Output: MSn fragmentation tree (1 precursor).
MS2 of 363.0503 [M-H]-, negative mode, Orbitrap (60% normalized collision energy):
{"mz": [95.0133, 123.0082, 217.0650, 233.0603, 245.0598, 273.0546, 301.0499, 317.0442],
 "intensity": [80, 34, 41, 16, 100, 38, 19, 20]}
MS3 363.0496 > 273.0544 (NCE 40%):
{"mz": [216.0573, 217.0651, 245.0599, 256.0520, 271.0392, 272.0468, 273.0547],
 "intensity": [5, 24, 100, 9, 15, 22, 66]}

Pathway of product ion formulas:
C20H11O7- -(C2H2O4)-> C18H9O3-
1. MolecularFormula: C20H12O7
2. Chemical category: Organoheterocyclic compounds > Benzopyrans > 1-benzopyrans
3. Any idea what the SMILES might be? O=C1OC2(c3ccccc31)c1ccc(O)c(O)c1Oc1c2ccc(O)c1O
4. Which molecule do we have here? Gallein
